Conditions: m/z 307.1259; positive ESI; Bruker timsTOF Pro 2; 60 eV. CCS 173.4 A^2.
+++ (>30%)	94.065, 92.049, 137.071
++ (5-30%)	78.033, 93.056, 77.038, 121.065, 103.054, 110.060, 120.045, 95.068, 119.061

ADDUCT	[M+H]+
PRECURSOR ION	C16H17F2N2O2+
FRAGMENTS	137.071 C7H9N2O+, 121.065 C8H9O+, 120.045 C7H6NO+, 103.054 C8H7+, 94.065 C6H8N+, 92.049 C6H6N+, 78.033 C5H4N+, 77.038 C6H5+
FORMULA	C16H16F2N2O2
SMILES	Cc1ccc(C(=O)NC(C)c2ccc(OC(F)F)cc2)cn1
NAME	N-{1-[4-(difluoromethoxy)phenyl]ethyl}-6-methylpyridine-3-carboxamide
